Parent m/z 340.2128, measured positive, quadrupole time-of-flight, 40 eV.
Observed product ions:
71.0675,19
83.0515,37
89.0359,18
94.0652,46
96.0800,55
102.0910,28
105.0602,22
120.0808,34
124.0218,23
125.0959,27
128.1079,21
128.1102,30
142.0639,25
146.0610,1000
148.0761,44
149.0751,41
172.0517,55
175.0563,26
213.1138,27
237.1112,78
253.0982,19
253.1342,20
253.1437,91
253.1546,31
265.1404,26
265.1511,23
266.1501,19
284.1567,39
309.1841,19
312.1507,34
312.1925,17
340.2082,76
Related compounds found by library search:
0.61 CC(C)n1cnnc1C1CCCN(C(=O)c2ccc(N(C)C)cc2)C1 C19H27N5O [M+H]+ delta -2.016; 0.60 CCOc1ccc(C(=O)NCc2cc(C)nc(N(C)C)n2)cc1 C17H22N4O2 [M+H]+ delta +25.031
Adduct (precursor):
[M+H]+
Assigned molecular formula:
C19H25N5O
What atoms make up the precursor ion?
C19H26N5O+
SMILES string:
N1(CCOC)CCC(Nc2nc(-c3cccnc3)nc3c2CCC3)C1
What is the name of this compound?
1-(2-methoxyethyl)-N-[2-(pyridin-3-yl)-5H,6H,7H-cyclopenta[d]pyrimidin-4-yl]pyrrolidin-3-amine
